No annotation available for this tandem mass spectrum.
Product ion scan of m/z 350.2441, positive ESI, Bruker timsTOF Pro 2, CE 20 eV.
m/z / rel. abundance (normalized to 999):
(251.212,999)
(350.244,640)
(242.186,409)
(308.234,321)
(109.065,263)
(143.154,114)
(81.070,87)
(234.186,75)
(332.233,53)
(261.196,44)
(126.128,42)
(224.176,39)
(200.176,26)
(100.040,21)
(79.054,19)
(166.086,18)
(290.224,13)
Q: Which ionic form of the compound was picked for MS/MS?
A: [M+H]+
Q: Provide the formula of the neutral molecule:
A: C19H31N3O3
Q: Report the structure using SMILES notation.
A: CC(=O)NCC(=O)NCC1CCC(CNC(=O)C2CC23CCC3)CC1
Q: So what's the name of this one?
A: N-{[(1r,4r)-4-[(2-acetamidoacetamido)methyl]cyclohexyl]methyl}spiro[2.3]hexane-1-carboxamide
